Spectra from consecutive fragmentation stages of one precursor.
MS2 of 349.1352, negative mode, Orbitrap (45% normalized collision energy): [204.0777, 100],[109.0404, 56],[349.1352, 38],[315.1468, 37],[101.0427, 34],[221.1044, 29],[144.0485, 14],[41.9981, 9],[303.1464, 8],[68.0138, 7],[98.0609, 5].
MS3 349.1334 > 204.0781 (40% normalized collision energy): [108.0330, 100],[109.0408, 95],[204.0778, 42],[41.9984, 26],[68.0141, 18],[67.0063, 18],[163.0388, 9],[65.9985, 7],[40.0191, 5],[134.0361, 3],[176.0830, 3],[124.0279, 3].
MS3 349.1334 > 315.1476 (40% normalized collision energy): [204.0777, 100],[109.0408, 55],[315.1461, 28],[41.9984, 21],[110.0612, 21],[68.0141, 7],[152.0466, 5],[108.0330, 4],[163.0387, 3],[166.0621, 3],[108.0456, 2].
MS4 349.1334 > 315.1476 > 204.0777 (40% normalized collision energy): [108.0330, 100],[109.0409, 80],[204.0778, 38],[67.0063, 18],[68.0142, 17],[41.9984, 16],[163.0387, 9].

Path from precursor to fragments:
C16H21N4O3S- -(C6H11NOS)-> C10H10N3O2-
C16H21N4O3S- -(H2S)-> C16H19N4O3- -(C6H9NO)-> C10H10N3O2-
- Give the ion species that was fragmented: [M-H]-
- Which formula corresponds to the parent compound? C16H22N4O3S
- SMILES: C1SCCCC1C(=O)NC1CCN(C(=O)c2cc(=O)[nH]c(C)n2)C1
